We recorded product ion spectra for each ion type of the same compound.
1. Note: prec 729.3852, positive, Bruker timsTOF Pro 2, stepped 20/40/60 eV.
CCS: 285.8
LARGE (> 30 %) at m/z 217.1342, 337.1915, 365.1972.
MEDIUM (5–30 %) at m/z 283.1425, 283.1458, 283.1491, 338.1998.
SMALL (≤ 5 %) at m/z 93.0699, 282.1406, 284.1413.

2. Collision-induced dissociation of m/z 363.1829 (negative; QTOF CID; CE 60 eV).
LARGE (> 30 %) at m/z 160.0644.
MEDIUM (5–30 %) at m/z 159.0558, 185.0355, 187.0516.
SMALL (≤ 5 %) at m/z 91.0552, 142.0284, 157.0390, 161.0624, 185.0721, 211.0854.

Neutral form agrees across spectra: 364.1890 from 729.3852 as [2M+H]+; 364.1902 from 363.1829 as [M-H]-.
{"formula": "C21H24N4O2", "fragments": "from the [2M+H]+ precursor, 284.1413 C16H18N3O2+; 283.1458 C17H19N2O2+; 217.1342 C13H17N2O+; 93.0699 C7H9+", "smiles": "C#CCCC1(CCC(=O)Nc2ccc3c(c2)CCC(=O)N3CC2CC2)N=N1"}
